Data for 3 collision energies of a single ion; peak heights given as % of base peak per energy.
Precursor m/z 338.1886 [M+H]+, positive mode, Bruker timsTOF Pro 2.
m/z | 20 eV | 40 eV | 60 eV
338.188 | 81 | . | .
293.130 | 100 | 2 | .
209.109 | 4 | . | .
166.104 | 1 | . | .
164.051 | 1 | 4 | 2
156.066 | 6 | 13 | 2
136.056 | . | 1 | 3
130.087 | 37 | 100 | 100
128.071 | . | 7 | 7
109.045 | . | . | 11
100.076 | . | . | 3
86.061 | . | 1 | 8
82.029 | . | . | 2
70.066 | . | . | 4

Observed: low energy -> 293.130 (C15H18FN2O3+) base peak; high energy -> 130.087 (C6H12NO2+) base peak.
State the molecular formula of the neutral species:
C17H24FN3O3
Best-matching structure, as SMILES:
c1c(CNC(=O)N2CC3COCC(C2)O3)ccc(CN(C)C)c1F
